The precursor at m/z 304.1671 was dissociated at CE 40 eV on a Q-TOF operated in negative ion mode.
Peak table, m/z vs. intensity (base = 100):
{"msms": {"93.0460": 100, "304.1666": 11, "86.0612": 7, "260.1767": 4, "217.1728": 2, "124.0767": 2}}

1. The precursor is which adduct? [M-H]-
2. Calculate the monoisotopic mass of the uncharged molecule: 305.1739
3. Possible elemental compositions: C9H23N9OS (-0.8 ppm), C16H23N3O3 (+1.4 ppm), C15H28ClNO3 (-4.6 ppm); 15 CHNOPSFCl formulas within 10 ppm
4. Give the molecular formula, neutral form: C16H23N3O3
5. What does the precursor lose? CO2 (carbon dioxide) to 260.1767
6. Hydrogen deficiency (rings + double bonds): 7
7. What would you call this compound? 6-[3-(2-carbamoyl-2,2-dimethylethyl)piperidin-1-yl]pyridine-2-carboxylic acid
8. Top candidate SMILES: CC(C)(CC1CCCN(c2cccc(C(=O)O)n2)C1)C(N)=O
